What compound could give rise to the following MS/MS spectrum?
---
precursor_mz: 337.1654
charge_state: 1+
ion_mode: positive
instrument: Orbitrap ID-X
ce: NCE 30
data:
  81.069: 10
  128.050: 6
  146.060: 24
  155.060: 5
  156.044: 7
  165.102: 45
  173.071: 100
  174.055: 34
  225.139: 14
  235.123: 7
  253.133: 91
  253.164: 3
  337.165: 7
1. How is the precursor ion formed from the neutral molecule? [M+H]+
2. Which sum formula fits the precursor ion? C19H21N4O2+
3. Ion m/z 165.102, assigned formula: C9H13N2O+
4. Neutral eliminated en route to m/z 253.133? C3H4N2O
5. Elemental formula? C19H20N4O2
6. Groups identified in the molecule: amide, benzene ring, pyridine
7. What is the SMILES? Cc1noc(C2(NC(=O)c3ccc4ccccc4n3)CCCCC2)n1
8. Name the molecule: N-[1-(3-methyl-1,2,4-oxadiazol-5-yl)cyclohexyl]quinoline-2-carboxamide
